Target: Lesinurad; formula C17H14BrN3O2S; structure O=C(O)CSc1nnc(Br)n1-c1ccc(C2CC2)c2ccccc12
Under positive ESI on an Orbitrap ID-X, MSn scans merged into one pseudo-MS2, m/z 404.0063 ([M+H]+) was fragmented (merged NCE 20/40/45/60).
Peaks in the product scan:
+++ (> 30 %): [105.9287 / 132.9396 / 152.0621 / 165.0701 / 167.0858 / 221.1077 / 404.0066]
++ (5–30 %): [78.9178 / 163.0544 / 176.0623 / 220.0999 / 278.0751]
